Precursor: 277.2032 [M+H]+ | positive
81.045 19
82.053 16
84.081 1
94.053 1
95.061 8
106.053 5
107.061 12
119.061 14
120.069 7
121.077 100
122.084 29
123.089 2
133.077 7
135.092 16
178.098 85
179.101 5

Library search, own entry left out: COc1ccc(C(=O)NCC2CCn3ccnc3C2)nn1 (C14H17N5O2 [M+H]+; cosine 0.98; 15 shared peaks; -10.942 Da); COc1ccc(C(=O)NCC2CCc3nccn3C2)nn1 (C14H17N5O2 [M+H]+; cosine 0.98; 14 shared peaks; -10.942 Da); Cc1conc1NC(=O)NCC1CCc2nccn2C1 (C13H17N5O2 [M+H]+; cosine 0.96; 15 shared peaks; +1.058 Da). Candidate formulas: C15H24N4O (+3.3 ppm), C15H32S2 (+5.0 ppm), C14H28O5 (+8.1 ppm); 8 CHNOPSFCl formulas within 10 ppm. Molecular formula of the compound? C15H24N4O. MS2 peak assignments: 178.098 C9H12N3O+; 135.092 C8H11N2+; 122.084 C7H10N2+; 121.077 C7H9N2+; 119.061 C7H7N2+; 107.061 C6H7N2+; 82.053 C4H6N2+; 81.045 C4H5N2+. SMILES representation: CC1(C)CCCN1C(=O)NCC1CCc2nccn2C1. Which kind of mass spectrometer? Bruker timsTOF Pro 2. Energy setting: 60 eV. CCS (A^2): 168.2.
